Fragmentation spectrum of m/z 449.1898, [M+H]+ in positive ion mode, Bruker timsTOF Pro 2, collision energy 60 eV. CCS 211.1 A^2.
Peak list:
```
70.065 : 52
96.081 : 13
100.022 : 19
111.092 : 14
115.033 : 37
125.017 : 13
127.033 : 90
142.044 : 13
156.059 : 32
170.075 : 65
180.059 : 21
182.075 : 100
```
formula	C21H29ClN6OS
smiles	CCc1nsc(N2CCCN(CC(=O)N3CCN(c4cccc(Cl)c4)CC3)CC2)n1
